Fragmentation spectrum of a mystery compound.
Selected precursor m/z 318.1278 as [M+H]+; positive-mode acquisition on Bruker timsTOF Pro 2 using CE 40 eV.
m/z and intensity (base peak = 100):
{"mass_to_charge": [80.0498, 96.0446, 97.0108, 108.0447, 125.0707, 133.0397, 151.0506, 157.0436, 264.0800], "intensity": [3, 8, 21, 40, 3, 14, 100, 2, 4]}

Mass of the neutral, [M+H]+ basis: 318.1278 - 1.0073 = 317.1205 Da
Considering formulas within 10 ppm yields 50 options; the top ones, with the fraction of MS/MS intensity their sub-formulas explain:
C13H20FN3O3S -1.3 ppm, 98%
C16H19N3O2S +2.3 ppm, 100%
C11H20ClN7S +5.0 ppm, 96%
C13H17F2N3O4 +5.7 ppm, 100%
C9H16FN9OS +7.2 ppm, 100%
Fragments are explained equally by C16H19N3O2S and C13H17F2N3O4; identified formula C16H19N3O2S (+2.3 ppm, RDBE 9).
Top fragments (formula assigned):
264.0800 C12H14N3O2S+, loss of C4H6
151.0506 C7H7N2O2+, loss of C9H13NS
133.0397 C7H5N2O+, loss of C9H15NOS
108.0447 C6H6NO+, loss of C10H14N2OS
97.0108 C5H5S+, loss of C11H15N3O2
96.0446 C5H6NO+, loss of C11H14N2OS
80.0498 C5H6N+, loss of C11H14N2O2S
Confirmed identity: 1-{[6-(cyclopropylmethoxy)pyridin-3-yl]methyl}-3-[(thiophen-3-yl)methyl]urea, C16H19N3O2S, C(Oc1ccc(CNC(=O)NCc2ccsc2)cn1)C1CC1
